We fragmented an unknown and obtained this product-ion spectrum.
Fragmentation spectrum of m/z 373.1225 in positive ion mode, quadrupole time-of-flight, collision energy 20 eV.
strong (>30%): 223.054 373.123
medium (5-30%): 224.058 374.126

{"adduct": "[M+H]+", "neutral_mass": "372.1144", "precursor_ion": "C19H21N2O4S+", "formula": "C19H20N2O4S", "rdbe": "11", "groups": "alcohol; methoxy; sulfonamide; benzene ring; pyridine", "smiles": "COc1ccc(C(CO)N(C)S(=O)(=O)c2cccc3cnccc23)cc1"}
